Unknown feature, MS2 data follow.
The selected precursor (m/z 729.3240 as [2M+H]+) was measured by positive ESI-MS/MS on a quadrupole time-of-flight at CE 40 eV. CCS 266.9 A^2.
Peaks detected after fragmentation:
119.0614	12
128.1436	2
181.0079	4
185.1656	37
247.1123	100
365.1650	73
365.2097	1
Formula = C17H24N4O3S
Groups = amide, sulfonamide, pyridine, piperidine
Smiles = CCCC1CCCN(C(=O)CNS(=O)(=O)c2c[nH]c3ncccc23)C1
